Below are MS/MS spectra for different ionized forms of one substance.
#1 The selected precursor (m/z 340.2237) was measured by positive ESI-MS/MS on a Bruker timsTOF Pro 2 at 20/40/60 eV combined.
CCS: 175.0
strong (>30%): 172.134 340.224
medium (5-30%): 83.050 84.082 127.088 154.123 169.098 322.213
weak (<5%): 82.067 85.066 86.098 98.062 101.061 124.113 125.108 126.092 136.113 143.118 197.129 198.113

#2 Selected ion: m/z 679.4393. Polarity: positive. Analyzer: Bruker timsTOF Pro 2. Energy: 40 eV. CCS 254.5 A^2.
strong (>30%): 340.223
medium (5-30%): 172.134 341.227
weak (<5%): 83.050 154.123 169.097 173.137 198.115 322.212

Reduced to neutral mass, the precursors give 339.2164 from 340.2237 as [M+H]+, 339.2160 from 679.4393 as [2M+H]+.
1. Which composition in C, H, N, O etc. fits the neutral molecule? C17H29N3O4
2. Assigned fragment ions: from the [2M+H]+ precursor, 340.223 C17H30N3O4+; 172.134 C9H18NO2+; 169.097 C8H13N2O2+; 154.123 C9H16NO+
3. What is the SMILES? CC(=O)N1CCC(NC(=O)N2CC(C)(C)OC3(CCOC3)C2)CC1
